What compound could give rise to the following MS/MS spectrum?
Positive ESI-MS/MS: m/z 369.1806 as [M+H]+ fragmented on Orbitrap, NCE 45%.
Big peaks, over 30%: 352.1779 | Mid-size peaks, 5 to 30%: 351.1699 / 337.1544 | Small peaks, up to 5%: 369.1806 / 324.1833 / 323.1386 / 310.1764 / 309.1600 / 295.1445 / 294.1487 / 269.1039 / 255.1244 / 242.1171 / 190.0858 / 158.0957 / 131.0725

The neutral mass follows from [M+H]+ as 369.1806 - 1.0073 = 368.1733 Da.
5 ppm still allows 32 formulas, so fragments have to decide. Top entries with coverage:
C11H22F2N8O4 +0.3 ppm, 98%
C21H24N2O4 -0.8 ppm, 99%
C15H25N6O3P +2.0 ppm, 97%
Parsimony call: C21H24N2O4 (-0.8 ppm, RDBE 11) beats C11H22F2N8O4, which covers the fragments equally but needs more heteroatom kinds.
Formulas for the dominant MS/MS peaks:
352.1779 C21H24N2O3+, loss of HO
351.1699 C21H23N2O3+, loss of water (H2O)
337.1544 C20H21N2O3+, loss of methanol (CH4O)
324.1833 C20H24N2O2+, loss of CHO2
294.1487 C19H20NO2+, loss of C2H5NO2
Putative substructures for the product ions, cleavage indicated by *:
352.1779 *[N+]12CC=CC34CCC5C(CC1)c1cc(OC)c(OC)cc1N(C(=O)C3)C542
351.1699 *[N+]12CC=CC34CCC5C(CC1)c1cc(OC)c(OC)cc1N(C(=O)C3)C542
Structural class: Quinolines and derivatives / Hydroquinolines
Result: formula C21H24N2O4, SMILES COc1cc2c(cc1OC)N1C(=O)CC34C=CC[N+]5([O-])CCC2C(CC3)C145
